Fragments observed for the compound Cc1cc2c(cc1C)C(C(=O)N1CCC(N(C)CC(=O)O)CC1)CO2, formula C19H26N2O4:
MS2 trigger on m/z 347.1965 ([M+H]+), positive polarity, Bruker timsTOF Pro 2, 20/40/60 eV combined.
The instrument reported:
s (above 30% of base peak): 347.197, 147.081, 119.086, 84.081
m (5-30%): 258.149, 216.102, 91.055
w (below 5%): 188.107, 159.081, 117.071, 112.076, 104.063, 103.055, 102.055
